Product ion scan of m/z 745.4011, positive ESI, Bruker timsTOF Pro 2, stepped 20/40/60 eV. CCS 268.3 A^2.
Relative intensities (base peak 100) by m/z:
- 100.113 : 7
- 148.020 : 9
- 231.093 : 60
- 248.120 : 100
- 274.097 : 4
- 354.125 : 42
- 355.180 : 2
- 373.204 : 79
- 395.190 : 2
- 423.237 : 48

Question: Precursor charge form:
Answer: [2M+H]+
Question: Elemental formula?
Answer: C20H25FN4O2
Question: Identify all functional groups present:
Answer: amide, nitrile, urea, benzene ring, piperidine, aryl fluoride
Question: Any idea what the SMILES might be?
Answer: N(C(=O)NC1CCCCC1)C1CCN(C(=O)c2ccc(F)c(C#N)c2)CC1
Question: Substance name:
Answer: 3-[1-(3-cyano-4-fluorobenzoyl)piperidin-4-yl]-1-cyclohexylurea
